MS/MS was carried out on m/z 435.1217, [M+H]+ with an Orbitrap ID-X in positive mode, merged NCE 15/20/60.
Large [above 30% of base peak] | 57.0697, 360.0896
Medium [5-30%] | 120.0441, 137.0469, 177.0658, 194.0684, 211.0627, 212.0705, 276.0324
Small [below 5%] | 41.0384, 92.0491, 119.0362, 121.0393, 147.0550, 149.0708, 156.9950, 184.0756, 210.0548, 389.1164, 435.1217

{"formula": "C20H22N2O7S", "rdbe": "11", "smiles": "c1cccc(NS(=O)(=O)c2ccc(OC(=O)C(C)(C)C)cc2)c1C(=O)NCC(=O)O", "name": "Sivelestat"}
